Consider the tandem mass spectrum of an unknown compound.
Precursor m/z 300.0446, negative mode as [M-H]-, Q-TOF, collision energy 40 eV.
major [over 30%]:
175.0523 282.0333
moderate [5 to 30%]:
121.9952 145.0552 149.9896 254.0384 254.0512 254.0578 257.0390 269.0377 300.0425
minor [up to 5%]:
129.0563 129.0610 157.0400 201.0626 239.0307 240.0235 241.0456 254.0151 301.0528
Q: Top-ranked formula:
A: C14H11N3O3S
Q: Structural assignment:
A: Cc1cc(Cc2nc3ccsc3c(=O)[nH]2)ccc1[N+](=O)[O-]
